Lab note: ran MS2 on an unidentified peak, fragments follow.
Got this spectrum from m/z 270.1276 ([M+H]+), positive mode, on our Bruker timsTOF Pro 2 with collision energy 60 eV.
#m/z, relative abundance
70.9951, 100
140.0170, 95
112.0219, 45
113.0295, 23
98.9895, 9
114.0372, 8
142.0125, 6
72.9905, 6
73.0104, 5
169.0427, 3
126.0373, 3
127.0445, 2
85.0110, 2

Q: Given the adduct [M+H]+, what is the neutral mass? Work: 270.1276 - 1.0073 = 269.1203 Da.
At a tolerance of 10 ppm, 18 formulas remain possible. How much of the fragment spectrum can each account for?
C12H19N3O2S +2.0 ppm, 96%
C9H20FN3O3S -2.3 ppm, 45%
C10H24NO3PS -4.2 ppm, 45%
C7H20ClN7S +5.1 ppm, 76%
C9H17F2N3O4 +6.0 ppm, 5%
Consensus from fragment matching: C12H19N3O2S (+2.0 ppm error, RDBE 5).
Assign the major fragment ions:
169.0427 C7H9N2OS+, loss of C5H11NO
140.0170 C6H6NOS+, loss of C6H14N2O
114.0372 C5H8NS+, loss of C7H12N2O2
113.0295 C5H7NS+, loss of C7H13N2O2
112.0219 C5H6NS+, loss of C7H14N2O2
Matched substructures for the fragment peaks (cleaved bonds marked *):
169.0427 *CNC(=O)c1sc(C)nc1C
140.0170 *C(=O)c1sc(C)nc1C
114.0372 *c1sc(C)nc1C
113.0295 *c1sc(C)nc1C
Identified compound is N-tert-butyl-2-[(2,4-dimethyl-1,3-thiazol-5-yl)formamido]acetamide; C12H19N3O2S; C(=O)(CNC(=O)c1sc(C)nc1C)NC(C)(C)C
